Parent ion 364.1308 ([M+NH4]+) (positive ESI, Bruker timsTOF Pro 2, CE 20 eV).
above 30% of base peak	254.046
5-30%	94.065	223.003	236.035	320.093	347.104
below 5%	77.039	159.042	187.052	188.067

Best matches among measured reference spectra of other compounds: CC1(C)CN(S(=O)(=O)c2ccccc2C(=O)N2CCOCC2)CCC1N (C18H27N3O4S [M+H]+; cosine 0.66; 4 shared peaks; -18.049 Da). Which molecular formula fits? C15H17F3N2O2S. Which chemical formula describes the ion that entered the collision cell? C15H21F3N3O2S+. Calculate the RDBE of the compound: 7. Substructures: nitrile, sulfonamide, benzene ring, trifluoromethyl. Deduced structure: CN(C(C)(C#N)C1CC1)S(=O)(=O)c1ccc(CC(F)(F)F)cc1. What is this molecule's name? N-(1-cyano-1-cyclopropylethyl)-N-methyl-4-(2,2,2-trifluoroethyl)benzene-1-sulfonamide.
